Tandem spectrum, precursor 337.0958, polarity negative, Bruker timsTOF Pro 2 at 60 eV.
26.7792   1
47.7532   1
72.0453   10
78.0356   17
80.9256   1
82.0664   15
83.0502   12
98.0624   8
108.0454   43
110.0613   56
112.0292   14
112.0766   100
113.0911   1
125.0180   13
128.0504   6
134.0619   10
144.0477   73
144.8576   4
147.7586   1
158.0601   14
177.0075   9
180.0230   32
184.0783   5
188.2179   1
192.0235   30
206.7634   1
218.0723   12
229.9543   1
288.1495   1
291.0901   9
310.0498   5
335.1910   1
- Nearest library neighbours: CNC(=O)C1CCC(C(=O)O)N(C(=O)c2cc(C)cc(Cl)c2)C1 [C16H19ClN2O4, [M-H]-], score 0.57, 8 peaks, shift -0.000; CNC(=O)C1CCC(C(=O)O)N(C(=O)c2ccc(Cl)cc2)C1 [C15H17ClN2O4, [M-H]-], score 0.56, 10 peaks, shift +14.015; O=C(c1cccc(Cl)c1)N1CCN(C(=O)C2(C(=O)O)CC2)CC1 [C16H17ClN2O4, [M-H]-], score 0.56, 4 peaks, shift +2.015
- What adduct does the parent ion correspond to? [M-H]-
- Suggest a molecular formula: C16H19ClN2O4
- Detected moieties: carboxylic acid; amide; benzene ring; piperidine; aryl chloride
- Structural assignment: CNC(=O)C1CCC(C(=O)O)N(C(=O)c2cccc(Cl)c2C)C1
